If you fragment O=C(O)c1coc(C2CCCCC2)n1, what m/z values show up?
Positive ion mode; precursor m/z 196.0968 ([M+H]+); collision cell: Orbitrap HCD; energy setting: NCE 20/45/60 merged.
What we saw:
above 30% of base peak: [196.0968 [C10H14NO3+]	55.0540 [C4H7+]]
5-30%: [83.0854 [C6H11+]	95.0854	150.0914 [C9H12NO+]	96.0079 [C4H2NO2+]	114.0184 [C4H4NO3+]]
below 5%: [67.0540 [C5H7+]	86.0033	68.0128 [C3H2NO+]	80.0492 [C5H6N+]]
